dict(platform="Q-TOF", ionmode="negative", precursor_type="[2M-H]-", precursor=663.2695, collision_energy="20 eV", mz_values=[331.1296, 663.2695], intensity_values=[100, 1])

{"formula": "C17H20N2O5"}
